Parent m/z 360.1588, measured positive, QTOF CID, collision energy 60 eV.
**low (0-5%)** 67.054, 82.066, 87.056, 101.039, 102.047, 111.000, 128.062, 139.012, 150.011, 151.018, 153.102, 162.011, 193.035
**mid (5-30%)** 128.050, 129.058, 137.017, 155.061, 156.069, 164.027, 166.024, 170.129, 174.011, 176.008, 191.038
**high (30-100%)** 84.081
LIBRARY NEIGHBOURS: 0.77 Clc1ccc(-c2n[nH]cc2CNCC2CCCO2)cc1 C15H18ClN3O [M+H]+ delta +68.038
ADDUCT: [M+H]+
FORMULA: C18H22ClN5O
FRAGMENTS: 156.069 C10H8N2+, 155.061 C10H7N2+, 84.081 C5H10N+
DIAGNOSTIC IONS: 84.081 = tetrahydropyridinium (piperidine type)
GROUPS: tertiary amine; urea; benzene ring; piperidine; pyrazole; aryl chloride
SMILES: C1CNC(=O)N1C1CCCN(Cc2c[nH]nc2-c2cccc(Cl)c2)C1
